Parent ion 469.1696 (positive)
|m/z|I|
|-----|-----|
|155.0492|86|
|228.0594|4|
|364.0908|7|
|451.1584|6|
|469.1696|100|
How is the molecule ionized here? [M+H]+
Possible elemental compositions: C27H24N4O2S (+0.7 ppm), C17H25FN10OS2 (-3.2 ppm), C29H25ClN2O2 (+4.0 ppm); 159 CHNOPSFCl formulas within 5 ppm
Formula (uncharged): C27H24N4O2S
Structural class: Naphthalenes / Naphthalenecarboxylic acids and derivatives
Which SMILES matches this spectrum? O=C(Nc1ccccc1-c1cn2c(CN3CCC(O)C3)csc2n1)c1ccc2ccccc2c1
MS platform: Orbitrap ID-X
CE: 20% (normalized)
